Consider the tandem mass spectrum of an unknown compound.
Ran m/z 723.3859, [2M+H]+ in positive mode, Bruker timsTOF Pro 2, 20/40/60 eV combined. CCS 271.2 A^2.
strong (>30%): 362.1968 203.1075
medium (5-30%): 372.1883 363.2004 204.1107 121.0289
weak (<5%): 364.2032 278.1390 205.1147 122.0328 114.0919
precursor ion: C40H55N2O10+
formula: C20H27NO5
rdbe: 8
smiles: O=C(O)CN(C(=O)c1cccc(OC2CCCCC2)c1)C1CCOCC1
